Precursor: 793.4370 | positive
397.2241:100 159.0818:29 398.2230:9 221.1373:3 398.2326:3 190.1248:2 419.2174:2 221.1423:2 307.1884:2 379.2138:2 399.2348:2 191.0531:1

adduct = [2M+H]+
formula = C22H28N4O3
fragments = 397.2241 C22H29N4O3+, 159.0818 C11H11O+
groups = amide, methoxy, benzene ring, piperidine, pyrazole
smiles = COCC(=O)Nc1c[nH]nc1C1CCCN(C(=O)c2ccc3c(c2)CCCC3)C1
name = 2-methoxy-N-{3-[1-(5,6,7,8-tetrahydronaphthalene-2-carbonyl)piperidin-3-yl]-1H-pyrazol-4-yl}acetamide
instrument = Bruker timsTOF Pro 2
collision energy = stepped 20/40/60 eV
